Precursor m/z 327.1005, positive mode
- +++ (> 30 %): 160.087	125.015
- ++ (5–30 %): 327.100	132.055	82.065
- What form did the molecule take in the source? [M+H]+
- What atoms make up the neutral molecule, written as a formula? C17H15ClN4O
- Best-matching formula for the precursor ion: C17H16ClN4O+
- Peak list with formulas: 160.087 C9H10N3+; 132.055 C7H6N3+; 125.015 C7H6Cl+
- In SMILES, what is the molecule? O=C(NCc1ccc(Cl)cc1)c1ccc2nc(C3CC3)cn2n1
- Which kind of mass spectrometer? Orbitrap ID-X
- Energy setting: NCE 45
